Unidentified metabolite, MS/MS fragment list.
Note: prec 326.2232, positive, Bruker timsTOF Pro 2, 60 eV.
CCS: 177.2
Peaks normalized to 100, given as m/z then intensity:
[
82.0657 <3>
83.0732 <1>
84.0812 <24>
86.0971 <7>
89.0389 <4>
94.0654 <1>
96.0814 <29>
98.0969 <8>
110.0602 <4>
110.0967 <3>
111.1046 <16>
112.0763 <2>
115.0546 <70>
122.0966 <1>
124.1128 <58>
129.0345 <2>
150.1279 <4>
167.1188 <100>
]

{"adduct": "[M+H]+", "neutral_mass": "325.2154", "fragments": "167.1188 C9H15N2O+, 124.1128 C8H14N+, 115.0546 C9H7+, 96.0814 C6H10N+, 84.0812 C5H10N+", "diagnostic_ions": "84.0812 = tetrahydropyridinium (piperidine type)", "formula": "C20H27N3O", "smiles": "O=C(NCC#Cc1ccccc1)N1CCC(N2CCCCC2)CC1"}
